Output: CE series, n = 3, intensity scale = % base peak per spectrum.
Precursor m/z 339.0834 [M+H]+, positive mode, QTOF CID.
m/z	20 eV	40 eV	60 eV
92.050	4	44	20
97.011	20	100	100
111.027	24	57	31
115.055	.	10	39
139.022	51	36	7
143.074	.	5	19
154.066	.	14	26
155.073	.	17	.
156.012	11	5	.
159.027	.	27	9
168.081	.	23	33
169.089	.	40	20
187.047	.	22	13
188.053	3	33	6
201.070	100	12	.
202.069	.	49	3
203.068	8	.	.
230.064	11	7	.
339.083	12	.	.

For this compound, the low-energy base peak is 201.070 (C8H13N2O2S+) and the high-energy base peak is 97.011 (C5H5S+).
fragments: 230.064 C13H12NOS+, 202.069 C12H12NS+, 201.070 C8H13N2O2S+, 156.012 C6H6NO2S+, 139.022 C7H7OS+, 111.027 C6H7S+, 97.011 C5H5S+, 92.050 C6H6N+
formula: C15H18N2O3S2
smiles: CN(C)S(=O)(=O)c1cccc(NC(=O)CCc2ccsc2)c1
